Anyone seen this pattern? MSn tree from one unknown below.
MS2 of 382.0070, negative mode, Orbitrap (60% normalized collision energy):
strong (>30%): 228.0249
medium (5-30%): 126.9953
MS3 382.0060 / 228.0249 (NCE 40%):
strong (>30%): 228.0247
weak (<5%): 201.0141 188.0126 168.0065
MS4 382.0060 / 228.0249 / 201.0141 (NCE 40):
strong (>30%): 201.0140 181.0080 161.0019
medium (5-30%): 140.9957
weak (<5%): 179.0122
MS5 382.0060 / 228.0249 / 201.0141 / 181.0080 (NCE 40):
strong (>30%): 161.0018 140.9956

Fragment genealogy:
C15H7ClF6NO2-, minus C7H3ClO2 gives C8H4F6N-, minus CHN gives C7H3F6-, minus FH gives C7H2F5-
What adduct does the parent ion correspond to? [M-H]-. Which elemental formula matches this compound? C15H8ClF6NO2. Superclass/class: Benzenoids > Benzene and substituted derivatives > Anilides. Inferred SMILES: FC(F)(F)c1cc(NC(=O)c2cc(Cl)ccc2O)cc(C(F)(F)F)c1.
